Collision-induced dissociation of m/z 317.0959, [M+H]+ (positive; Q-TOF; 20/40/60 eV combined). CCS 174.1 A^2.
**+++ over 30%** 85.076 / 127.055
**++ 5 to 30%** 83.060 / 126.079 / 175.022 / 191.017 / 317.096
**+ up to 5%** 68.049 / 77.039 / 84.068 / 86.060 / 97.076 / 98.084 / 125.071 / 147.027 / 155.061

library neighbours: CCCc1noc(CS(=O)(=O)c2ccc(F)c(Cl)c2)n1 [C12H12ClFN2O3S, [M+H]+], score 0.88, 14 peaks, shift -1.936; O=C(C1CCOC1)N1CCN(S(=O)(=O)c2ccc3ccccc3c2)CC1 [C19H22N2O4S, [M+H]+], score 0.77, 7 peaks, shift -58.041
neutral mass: 316.0882
formula: C16H16N2O3S
fragments: 191.017 C10H7O2S+, 175.022 C10H7OS+, 147.027 C9H7S+, 127.055 C10H7+, 126.079 C6H10N2O+, 125.071 C6H9N2O+, 85.076 C4H9N2+, 83.060 C4H7N2+
smiles: CCCc1noc(CS(=O)(=O)c2ccc3ccccc3c2)n1
name: 5-[(naphthalene-2-sulfonyl)methyl]-3-propyl-1,2,4-oxadiazole
